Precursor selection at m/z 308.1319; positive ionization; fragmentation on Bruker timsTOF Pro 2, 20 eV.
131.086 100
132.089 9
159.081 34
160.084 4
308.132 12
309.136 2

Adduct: [M+H]+
Neutral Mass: 307.1242
Formula: C16H21NO3S
Fragments: 159.081 C11H11O+, 131.086 C10H11+
Smiles: Cc1cccc(C2(C(=O)NC3CCS(=O)(=O)C3C)CC2)c1
